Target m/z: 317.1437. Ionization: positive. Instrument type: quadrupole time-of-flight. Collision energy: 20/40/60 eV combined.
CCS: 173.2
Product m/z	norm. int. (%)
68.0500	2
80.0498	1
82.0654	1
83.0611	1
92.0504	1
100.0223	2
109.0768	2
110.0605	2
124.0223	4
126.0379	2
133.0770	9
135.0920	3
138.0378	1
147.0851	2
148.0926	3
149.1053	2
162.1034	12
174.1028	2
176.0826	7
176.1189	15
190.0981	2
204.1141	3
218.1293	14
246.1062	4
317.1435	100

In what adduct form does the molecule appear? [M+H]+
Q: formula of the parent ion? C16H21N4OS+
Can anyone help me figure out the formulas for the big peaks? 218.1293 C12H16N3O+; 176.1189 C10H14N3+; 162.1034 C9H12N3+
Which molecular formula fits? C16H20N4OS
Number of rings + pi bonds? 9
Functional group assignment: aniline nitrogen, morpholine, thiazole, pyrimidine
Structure, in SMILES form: Cc1cc(N2CCOC(c3nc(C)cs3)C2)nc(C2CC2)n1
